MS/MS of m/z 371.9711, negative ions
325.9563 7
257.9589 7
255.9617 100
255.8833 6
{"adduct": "[M+HCOO]-", "neutral_mass": "326.9718", "formula": "C10H9BrF3NO3", "fragments": "255.9617 C9H7BrNO3-", "smiles": "O=C(c1ccc(Br)o1)N1CCC(O)(C(F)(F)F)C1", "instrument": "Bruker timsTOF Pro 2", "collision_energy": "20 eV", "ccs": "176.9"}
